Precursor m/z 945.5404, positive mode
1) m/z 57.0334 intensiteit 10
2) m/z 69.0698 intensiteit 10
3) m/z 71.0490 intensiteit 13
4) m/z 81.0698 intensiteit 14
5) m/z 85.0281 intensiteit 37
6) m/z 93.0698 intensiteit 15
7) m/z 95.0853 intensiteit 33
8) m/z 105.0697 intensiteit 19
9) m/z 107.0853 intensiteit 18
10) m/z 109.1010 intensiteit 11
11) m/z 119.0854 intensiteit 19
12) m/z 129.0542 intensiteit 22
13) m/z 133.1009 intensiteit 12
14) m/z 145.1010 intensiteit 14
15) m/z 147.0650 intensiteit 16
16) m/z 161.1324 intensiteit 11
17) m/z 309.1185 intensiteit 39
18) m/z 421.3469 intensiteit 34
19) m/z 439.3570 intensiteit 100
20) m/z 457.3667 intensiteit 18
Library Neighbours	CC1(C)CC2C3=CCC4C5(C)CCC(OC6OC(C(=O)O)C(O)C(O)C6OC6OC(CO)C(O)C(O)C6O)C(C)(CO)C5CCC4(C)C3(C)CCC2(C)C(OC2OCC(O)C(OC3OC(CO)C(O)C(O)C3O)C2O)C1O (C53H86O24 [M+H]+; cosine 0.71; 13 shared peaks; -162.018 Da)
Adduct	[M+H]+
Formula	C48H80O18
Fragments	439.3570 C30H47O2+, 421.3469 C30H45O+, 129.0542 C6H9O3+, 119.0854 C9H11+, 85.0281 C4H5O2+
Name	Nepasaikosaponin k
Smiles	CC1OC(OC2C(COC3OC(CO)C(O)C(O)C3O)OC(OC3CCC4(C)C(CCC5(C)C4CC=C4C6CC(C)(C)CCC6(CO)C(O)CC45C)C3(C)CO)C(O)C2O)C(O)C(O)C1O
Instrument	Orbitrap ID-X, MSn scans merged into one pseudo-MS2
Collision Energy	NCE 15/20/30/40/60 merged
